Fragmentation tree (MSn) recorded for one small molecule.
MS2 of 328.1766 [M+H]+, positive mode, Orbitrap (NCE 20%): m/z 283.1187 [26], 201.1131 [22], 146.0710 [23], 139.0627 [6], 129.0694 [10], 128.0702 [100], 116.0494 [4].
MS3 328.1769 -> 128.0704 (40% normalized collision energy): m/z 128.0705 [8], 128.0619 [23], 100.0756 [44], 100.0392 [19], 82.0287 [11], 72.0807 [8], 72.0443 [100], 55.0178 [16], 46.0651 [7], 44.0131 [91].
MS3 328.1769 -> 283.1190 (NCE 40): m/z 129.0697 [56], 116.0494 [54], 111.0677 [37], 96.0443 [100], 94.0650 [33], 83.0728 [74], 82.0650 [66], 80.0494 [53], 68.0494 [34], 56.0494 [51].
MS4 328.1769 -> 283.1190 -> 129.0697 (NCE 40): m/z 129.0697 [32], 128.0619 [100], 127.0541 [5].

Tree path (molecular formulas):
C17H22N5O2+ -(C11H12N4)-> C6H10NO2+
C17H22N5O2+ -(C2H7N)-> C15H15N4O2+
Identify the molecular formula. C17H21N5O2
Molecular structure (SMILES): CCNC(=O)CCC(=O)N1CC(n2cc(-c3ccccc3)nn2)C1
